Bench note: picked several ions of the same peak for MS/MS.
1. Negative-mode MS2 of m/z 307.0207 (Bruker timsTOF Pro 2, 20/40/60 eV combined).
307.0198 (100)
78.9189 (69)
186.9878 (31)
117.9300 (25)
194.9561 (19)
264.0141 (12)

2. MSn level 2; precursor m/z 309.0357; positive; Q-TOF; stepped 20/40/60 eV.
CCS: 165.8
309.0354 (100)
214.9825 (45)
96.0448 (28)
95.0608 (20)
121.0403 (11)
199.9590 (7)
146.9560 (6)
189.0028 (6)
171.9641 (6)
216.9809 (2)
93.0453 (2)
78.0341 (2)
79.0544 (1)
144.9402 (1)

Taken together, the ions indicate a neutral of 308.0280 from 307.0207 as [M-H]-, 308.0284 from 309.0357 as [M+H]+.
What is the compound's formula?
C12H13BrN4O
What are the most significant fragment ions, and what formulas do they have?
from the [M-H]- precursor, 194.9561 C7H4BrN2-, 186.9878 C6H8BrN2-, 78.9189 Br-
Output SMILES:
CC(C)c1n[nH]c(C(=O)Nc2ccncc2)c1Br
